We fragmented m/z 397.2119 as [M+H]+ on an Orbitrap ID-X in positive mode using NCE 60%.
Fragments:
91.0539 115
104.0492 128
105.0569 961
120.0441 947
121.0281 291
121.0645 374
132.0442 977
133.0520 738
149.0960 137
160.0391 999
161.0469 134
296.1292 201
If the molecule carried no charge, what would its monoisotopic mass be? 396.2049
Molecular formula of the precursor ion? C23H29N2O4+
Molecular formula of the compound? C23H28N2O4
Enter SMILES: CC(C)c1ccccc1OCC(=O)Nc1ccc(C(=O)NCC2CCCO2)cc1
State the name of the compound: 4-{[(2-isopropylphenoxy)acetyl]amino}-N-(tetrahydro-2-furanylmethyl)benzamide
